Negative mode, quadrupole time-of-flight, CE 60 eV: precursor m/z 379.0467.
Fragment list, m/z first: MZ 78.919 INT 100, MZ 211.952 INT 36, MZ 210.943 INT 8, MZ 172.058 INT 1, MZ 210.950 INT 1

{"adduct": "[M-H]-", "neutral_mass": "380.0536", "formula": "C17H18BrFN2O2", "diagnostic_ions": "78.919 = bromide", "rdbe": "9", "smiles": "O=C(c1cc2c(F)cc(Br)cc2[nH]1)N(CC1CCOC1)C1CC1"}
